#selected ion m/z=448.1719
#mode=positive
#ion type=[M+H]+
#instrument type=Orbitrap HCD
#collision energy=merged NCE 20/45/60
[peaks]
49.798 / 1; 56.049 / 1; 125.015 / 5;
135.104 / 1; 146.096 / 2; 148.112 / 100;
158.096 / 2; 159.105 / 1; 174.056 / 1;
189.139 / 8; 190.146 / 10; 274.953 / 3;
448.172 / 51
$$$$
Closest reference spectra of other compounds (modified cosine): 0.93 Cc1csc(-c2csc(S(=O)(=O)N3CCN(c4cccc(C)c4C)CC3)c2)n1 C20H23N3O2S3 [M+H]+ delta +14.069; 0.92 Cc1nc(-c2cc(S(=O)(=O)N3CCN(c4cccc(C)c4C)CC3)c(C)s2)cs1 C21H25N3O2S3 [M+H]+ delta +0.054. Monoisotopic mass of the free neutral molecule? 447.1650. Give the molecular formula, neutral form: C22H29N3O3S2. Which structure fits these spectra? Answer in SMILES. CCC(=O)N1CCc2sc(S(=O)(=O)N3CCN(c4cc(C)ccc4C)CC3)cc2C1. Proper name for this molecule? 1-(2-{[4-(2,5-DIMETHYLPHENYL)PIPERAZIN-1-YL]SULFONYL}-4H,5H,6H,7H-THIENO[3,2-C]PYRIDIN-5-YL)PROPAN-1-ONE.
